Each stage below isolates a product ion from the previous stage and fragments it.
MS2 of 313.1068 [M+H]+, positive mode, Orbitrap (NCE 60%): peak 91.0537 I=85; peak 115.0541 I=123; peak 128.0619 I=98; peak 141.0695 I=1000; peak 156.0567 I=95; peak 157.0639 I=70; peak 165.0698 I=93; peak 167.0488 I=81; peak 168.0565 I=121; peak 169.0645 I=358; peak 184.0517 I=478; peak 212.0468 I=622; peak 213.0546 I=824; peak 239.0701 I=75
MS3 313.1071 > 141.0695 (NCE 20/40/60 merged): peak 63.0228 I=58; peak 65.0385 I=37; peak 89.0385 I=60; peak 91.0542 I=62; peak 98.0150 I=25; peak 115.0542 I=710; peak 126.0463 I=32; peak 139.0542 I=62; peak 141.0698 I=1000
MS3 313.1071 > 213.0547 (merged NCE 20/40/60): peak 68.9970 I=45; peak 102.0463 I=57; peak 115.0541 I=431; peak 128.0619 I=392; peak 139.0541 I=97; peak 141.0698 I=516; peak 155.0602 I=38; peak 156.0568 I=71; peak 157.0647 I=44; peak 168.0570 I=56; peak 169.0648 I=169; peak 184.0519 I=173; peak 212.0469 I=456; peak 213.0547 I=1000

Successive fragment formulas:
C18H17O5+ -(C5H8O2)-> C13H9O3+
Q: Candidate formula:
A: C18H16O5
Q: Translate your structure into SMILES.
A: CCOC(=O)C(C)Oc1ccc2c(c1)oc(=O)c1ccccc12
Q: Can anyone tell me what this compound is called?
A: ethyl 2-(6-oxobenzo[c]chromen-3-yl)oxypropanoate
